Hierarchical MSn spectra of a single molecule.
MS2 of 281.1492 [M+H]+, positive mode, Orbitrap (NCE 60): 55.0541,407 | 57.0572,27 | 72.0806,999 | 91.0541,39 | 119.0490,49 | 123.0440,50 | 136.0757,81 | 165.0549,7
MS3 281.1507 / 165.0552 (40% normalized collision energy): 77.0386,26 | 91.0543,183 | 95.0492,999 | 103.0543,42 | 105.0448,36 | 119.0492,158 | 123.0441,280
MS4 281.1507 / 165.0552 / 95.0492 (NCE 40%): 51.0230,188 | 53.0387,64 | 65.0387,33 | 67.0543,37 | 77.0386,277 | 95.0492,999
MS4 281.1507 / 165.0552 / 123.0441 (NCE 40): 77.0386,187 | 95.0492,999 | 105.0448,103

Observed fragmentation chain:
C14H21N2O4+, minus C5H12N2O gives C9H9O3+, minus C3H2O2 gives C6H7O+
C14H21N2O4+, minus C5H12N2O gives C9H9O3+, minus C2H2O gives C7H7O2+
- What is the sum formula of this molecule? C14H20N2O4
- Compound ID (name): Val-Tyr
- Propose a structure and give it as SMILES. CC(C)C(N)C(=O)NC(Cc1ccc(O)cc1)C(=O)O
